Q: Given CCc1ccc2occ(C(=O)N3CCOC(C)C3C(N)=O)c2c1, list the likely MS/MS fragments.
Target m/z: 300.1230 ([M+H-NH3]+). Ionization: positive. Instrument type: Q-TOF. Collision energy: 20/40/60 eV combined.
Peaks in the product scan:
strong (>30%): 173.060 [C11H9O2+]
medium (5-30%): 91.054 [C7H7+] 115.055 [C9H7+] 130.042 [C9H6O+] 272.129 [C16H18NO3+]
weak (<5%): 102.047 [C8H6+] 117.070 [C9H9+] 158.037 [C10H6O2+] 300.124 [C17H18NO4+]
CCS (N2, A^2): 167.7
